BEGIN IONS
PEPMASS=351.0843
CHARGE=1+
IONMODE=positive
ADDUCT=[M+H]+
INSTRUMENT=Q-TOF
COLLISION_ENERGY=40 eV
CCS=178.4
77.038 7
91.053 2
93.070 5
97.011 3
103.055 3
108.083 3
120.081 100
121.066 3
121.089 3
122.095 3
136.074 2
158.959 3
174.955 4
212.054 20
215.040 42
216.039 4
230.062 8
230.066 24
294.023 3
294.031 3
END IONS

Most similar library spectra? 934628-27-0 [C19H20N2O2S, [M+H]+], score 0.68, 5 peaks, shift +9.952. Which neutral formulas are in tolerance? C19H9F3N4 (-2.6 ppm), C16H18N2O3S2 (+3.3 ppm), C10H19N6O2PS2 (+6.2 ppm), C17H19O4PS (+8.2 ppm); 124 CHNOPSFCl formulas within 10 ppm. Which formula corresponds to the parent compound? C16H18N2O3S2. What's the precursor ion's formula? C16H19N2O3S2+. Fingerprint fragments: 77.038 = phenyl. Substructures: amide; sulfonamide; benzene ring; thiophene. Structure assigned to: 3-(cyclopropylsulfamoyl)-N-(2,3-dimethylphenyl)thiophene-2-carboxamide. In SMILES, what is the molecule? Cc1cccc(NC(=O)c2sccc2S(=O)(=O)NC2CC2)c1C.
